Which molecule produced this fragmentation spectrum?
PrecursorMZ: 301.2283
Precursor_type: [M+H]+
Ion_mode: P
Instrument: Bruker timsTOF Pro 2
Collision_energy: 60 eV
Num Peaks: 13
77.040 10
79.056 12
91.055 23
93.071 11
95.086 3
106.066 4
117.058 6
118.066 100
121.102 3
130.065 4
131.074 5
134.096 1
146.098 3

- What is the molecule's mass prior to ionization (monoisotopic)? 300.2202
- Calculated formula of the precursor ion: C19H29N2O+
- Note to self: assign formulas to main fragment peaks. 118.066 C8H8N+; 91.055 C7H7+; 79.056 C6H7+
- Which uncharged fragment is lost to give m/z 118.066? C11H21NO
- Diagnostic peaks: 91.055 = benzyl/tropylium; 77.040 = phenyl
- Give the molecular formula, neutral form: C19H28N2O
- Determine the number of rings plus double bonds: 7
- Functional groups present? amide; aniline nitrogen; benzene ring
- Give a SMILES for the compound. O=C(CCC1CCCCC1)NCCC1CNc2ccccc21
